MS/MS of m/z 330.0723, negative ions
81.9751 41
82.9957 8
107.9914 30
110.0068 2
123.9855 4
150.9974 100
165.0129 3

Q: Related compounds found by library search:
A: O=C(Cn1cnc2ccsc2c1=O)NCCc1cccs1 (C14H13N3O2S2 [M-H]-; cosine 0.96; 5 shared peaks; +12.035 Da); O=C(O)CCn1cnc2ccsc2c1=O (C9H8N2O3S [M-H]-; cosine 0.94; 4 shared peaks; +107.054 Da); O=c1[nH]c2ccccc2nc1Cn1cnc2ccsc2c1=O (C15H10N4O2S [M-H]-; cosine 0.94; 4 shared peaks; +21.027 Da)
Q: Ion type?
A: [M-H]-
Q: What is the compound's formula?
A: C16H14FN3O2S
Q: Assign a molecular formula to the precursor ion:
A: C16H13FN3O2S-
Q: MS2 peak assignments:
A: 165.0129 C7H5N2OS-, 150.9974 C6H3N2OS-
Q: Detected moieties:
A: amide; benzene ring; thiophene; pyrimidine; aryl fluoride
Q: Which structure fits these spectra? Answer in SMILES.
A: O=C(Cn1cnc2ccsc2c1=O)NCCc1ccc(F)cc1
Q: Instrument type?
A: Bruker timsTOF Pro 2
Q: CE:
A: 60 eV
Q: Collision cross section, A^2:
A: 177.3
